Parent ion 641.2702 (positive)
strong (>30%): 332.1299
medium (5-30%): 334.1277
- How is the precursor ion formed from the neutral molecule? [2M+Na]+
- Formula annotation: C16H23NO3S
- Sum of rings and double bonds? 6
- Which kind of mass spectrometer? Bruker timsTOF Pro 2
- Collision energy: 40 eV
- CCS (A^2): 259.6
